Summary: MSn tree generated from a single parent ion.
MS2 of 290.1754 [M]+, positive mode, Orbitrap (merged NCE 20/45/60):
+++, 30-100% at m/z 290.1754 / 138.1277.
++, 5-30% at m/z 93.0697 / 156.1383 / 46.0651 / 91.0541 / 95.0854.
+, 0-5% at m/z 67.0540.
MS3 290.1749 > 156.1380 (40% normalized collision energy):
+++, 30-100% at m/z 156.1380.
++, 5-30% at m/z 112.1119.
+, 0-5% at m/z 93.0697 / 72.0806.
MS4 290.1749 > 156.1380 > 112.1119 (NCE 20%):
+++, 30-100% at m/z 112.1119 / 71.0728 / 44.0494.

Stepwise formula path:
C17H24NO3+ -(C8H6O2)-> C9H18NO+ -(C2H4O)-> C7H14N+
Predicted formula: C17H24NO3+. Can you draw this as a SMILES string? C[N+]1(C)C2CCC1CC(OC(=O)C(O)c1ccccc1)C2. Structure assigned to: Methylhomatropine.
